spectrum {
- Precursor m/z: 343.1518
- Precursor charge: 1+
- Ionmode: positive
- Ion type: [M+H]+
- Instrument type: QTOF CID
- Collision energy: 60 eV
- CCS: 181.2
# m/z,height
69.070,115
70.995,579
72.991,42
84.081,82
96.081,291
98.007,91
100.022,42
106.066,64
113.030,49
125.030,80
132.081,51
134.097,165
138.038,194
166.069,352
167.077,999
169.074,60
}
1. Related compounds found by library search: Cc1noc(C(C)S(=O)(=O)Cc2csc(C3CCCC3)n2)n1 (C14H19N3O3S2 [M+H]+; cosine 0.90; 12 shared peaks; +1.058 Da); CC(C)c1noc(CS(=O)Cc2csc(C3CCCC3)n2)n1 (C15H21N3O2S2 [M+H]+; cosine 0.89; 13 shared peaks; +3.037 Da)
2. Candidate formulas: C16H26N2O2S2 (+2.8 ppm), C15H28ClFO3S (+4.0 ppm), C20H22O5 (-6.4 ppm), C14H17F3N6O (+8.6 ppm); 62 CHNOPSFCl formulas within 10 ppm
3. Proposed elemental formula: C16H26N2O2S2
4. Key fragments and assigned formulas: 167.077 C9H13NS+; 166.069 C9H12NS+; 138.038 C7H8NS+; 96.081 C6H10N+; 69.070 C5H9+
5. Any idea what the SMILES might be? CCC(C)(C)NC(=O)CS(=O)Cc1csc(C2CCCC2)n1
